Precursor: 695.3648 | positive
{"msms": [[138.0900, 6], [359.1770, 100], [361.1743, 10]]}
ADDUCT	[2M+Na]+
FORMULA	C18H28N2O2S
RDBE	6
GROUPS	alcohol; urea; thiophene
SMILES	CN(CC1CC(O)C1)C(=O)NCC1(c2cccs2)CCCCC1
INSTRUMENT	Bruker timsTOF Pro 2
COLLISION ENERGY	60 eV
CCS	261.6
